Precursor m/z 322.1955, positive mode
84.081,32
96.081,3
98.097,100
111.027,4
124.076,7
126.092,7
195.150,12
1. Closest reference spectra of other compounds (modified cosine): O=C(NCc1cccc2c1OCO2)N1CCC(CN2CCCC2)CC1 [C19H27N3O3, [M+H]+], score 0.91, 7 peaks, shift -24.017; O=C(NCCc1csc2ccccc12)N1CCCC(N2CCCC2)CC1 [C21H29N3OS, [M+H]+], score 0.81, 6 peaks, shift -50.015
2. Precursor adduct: [M+H]+
3. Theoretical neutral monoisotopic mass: 321.1875
4. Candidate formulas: C12H22F3N7 (-2.0 ppm), C17H27N3OS (+2.3 ppm), C15H29FNO3P (+4.1 ppm); 19 CHNOPSFCl formulas within 10 ppm
5. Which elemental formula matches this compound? C17H27N3OS
6. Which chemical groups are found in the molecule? tertiary amine; urea; piperidine; pyrrolidine; thiophene
7. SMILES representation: O=C(NCCc1cccs1)N1CCC(CN2CCCC2)CC1
8. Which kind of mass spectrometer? Bruker timsTOF Pro 2
9. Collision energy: 40 eV
10. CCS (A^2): 171.2
